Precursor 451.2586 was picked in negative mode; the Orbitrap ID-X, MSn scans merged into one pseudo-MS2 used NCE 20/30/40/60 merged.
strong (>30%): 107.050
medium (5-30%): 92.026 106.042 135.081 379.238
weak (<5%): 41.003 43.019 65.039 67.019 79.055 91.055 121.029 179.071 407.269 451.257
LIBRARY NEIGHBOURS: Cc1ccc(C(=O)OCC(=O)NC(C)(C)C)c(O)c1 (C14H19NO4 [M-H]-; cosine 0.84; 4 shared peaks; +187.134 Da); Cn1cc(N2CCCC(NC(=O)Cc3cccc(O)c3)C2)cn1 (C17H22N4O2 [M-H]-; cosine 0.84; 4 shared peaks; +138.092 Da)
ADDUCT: [M-H]-
CANDIDATE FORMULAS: C27H36N2O4 (-3.6 ppm), C19H38ClFN6O3 (-4.2 ppm), C28H34F2N2O (+4.3 ppm); 42 CHNOPSFCl formulas within 5 ppm
FORMULA: C27H36N2O4
NP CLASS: Terpenoids; Diterpenoids; Abietane diterpenoids
GROUPS: carboxylic acid, amide, aniline nitrogen, benzene ring, piperidine
SMILES: C1CCCCN1c1ccccc1C(CC(C)C)NC(=O)Cc1ccc(C(=O)O)c(OCC)c1
NAME: Repaglinide
